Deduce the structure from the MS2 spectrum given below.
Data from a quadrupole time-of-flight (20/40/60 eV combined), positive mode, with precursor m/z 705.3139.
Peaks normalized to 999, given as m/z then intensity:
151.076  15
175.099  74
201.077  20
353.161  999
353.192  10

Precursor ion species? [2M+H]+
What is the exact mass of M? 352.1535
What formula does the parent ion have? C38H41N8O6+
Formula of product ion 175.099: C9H11N4+
What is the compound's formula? C19H20N4O3
Hydrogen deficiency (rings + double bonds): 12
Deduced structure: COc1ccc(OC)c(CC(=O)Nc2cccc(-c3nncn3C)c2)c1
